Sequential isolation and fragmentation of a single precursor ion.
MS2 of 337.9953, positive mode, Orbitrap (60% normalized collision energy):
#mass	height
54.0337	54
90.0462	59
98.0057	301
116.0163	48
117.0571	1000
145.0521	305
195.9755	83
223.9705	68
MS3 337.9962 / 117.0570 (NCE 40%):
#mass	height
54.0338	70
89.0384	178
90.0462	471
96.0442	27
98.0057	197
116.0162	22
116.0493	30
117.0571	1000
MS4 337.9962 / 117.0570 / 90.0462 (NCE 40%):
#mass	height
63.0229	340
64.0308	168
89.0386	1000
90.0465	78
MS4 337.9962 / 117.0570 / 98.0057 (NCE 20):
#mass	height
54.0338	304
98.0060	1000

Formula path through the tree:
C13H13BrN3OS+, minus C5H6BrN2OS gives C8H7N+, minus CHN gives C7H6+
The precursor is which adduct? [M+H]+
What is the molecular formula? C13H12BrN3OS
Enter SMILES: C1(c2ncc(Br)cc2C(=O)NCc2nccs2)CC1
